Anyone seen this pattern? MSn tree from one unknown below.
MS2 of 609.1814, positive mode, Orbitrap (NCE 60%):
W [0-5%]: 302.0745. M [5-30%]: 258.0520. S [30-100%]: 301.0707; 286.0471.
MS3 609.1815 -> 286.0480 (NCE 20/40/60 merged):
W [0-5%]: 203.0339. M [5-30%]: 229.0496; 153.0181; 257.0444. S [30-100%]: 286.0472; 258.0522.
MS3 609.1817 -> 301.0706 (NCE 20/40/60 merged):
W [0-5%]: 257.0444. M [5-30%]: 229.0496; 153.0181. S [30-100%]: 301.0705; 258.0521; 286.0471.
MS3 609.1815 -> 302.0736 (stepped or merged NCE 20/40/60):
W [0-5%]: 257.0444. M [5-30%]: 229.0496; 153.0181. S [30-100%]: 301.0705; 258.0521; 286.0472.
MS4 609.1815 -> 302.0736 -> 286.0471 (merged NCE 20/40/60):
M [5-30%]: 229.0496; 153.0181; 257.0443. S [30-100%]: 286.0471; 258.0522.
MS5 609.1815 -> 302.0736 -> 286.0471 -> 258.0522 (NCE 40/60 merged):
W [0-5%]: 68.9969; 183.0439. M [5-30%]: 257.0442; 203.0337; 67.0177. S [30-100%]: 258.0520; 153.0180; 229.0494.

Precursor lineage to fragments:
C28H33O15+ -(C13H23O9)-> C15H10O6+
C28H33O15+ -(C12H20O9)-> C16H13O6+
1. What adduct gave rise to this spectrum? [M+H]+
2. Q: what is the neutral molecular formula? C28H32O15
3. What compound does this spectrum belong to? Neodiosmin
4. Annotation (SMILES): c1c(-c2ccc(OC)c(O)c2)oc2cc(OC3OC(CO)C(O)C(O)C3OC3OC(C)C(O)C(O)C3O)cc(O)c2c1=O
